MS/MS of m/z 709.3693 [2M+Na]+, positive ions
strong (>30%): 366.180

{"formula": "C19H25N3O3", "rdbe": "9", "instrument": "Bruker timsTOF Pro 2", "collision_energy": "stepped 20/40/60 eV", "ccs": "279.8"}
